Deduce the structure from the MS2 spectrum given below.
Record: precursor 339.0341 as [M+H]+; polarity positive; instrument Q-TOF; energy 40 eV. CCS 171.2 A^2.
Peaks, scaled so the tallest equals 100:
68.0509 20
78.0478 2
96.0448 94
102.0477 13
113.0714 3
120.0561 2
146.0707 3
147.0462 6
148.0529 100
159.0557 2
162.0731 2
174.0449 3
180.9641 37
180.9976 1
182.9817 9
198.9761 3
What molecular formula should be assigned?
C14H15BrN2O3
Detected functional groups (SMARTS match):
carboxylic acid; secondary amine; benzene ring; aryl bromide
Candidate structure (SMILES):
N(Cc1conc1C)C(C)(C(=O)O)c1cccc(Br)c1
